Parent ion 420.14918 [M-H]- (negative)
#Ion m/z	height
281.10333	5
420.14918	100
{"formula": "C22H23N5O2S", "precursor_ion": "C22H22N5O2S-", "name": "N-[3-(METHYLSULFANYL)PHENYL]-1-[5-(PYRIDIN-4-YL)-1H-PYRAZOLE-3-CARBONYL]PIPERIDINE-4-CARBOXAMIDE", "smiles": "CSc1cccc(NC(=O)C2CCN(C(=O)c3cc(-c4ccncc4)n[nH]3)CC2)c1", "instrument": "Orbitrap ID-X", "collision_energy": "NCE 20"}
